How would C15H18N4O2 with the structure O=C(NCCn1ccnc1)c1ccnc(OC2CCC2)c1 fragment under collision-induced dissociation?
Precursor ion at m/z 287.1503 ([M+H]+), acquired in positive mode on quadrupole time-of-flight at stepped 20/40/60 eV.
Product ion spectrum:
MAJOR (30-100%) | 219.113, 165.066, 122.024
MODERATE (5-30%) | 94.029, 287.151, 69.045
MINOR (0-5%) | 66.034, 191.082, 137.072, 120.081, 149.072
CCS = 178.5
